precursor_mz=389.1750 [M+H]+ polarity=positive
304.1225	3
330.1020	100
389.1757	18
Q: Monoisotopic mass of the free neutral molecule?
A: 388.1666
Q: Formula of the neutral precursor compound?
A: C20H25ClN4O2
Q: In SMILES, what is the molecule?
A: CC(C)NC(=O)c1cnn2c1CC(CNC(=O)Cc1cccc(Cl)c1)CC2
Q: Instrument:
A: Bruker timsTOF Pro 2
Q: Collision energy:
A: 20 eV
Q: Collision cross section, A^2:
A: 191.5
